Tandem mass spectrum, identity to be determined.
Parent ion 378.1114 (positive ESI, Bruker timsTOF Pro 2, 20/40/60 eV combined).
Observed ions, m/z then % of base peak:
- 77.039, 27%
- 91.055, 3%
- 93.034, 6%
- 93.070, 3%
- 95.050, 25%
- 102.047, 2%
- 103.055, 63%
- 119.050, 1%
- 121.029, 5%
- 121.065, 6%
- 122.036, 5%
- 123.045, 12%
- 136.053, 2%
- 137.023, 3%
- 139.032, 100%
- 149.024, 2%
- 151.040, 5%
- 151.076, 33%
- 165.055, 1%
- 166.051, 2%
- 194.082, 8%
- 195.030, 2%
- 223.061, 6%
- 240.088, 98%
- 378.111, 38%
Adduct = [M+H]+
Formula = C19H20ClNO5
Smiles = CCOc1cc(C(=O)NC(C)c2cccc(Cl)c2)ccc1OCC(=O)O
